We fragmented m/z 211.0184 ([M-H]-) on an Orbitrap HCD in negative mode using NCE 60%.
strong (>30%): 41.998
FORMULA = C8H8N2O3S
SMILES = O=C1CN(c2ccccc2)S(=O)(=O)N1
NAME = PTP1B-IN-1
